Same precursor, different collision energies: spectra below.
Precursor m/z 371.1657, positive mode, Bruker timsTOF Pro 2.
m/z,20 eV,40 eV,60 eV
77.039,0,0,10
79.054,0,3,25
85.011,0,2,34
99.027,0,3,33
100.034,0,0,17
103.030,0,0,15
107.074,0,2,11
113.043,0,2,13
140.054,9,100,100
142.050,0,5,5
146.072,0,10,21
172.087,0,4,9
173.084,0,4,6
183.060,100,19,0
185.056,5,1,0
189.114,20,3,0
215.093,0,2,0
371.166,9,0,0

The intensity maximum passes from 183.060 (C8H11N2OS+) at low energy to 140.054 (C7H10NS+) at high energy.
Question: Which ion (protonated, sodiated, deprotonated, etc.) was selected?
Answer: [M+H]+
Question: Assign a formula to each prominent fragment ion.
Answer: 189.114 C10H13N4+; 183.060 C8H11N2OS+; 146.072 C8H8N3+; 140.054 C7H10NS+; 103.030 C6H3N2+
Question: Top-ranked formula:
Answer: C18H22N6OS
Question: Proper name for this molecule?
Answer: 4-(5-cyanopyridin-2-yl)-N-{[4-(propan-2-yl)-1,3-thiazol-2-yl]methyl}piperazine-1-carboxamide
Question: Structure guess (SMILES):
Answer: CC(C)c1csc(CNC(=O)N2CCN(c3ccc(C#N)cn3)CC2)n1
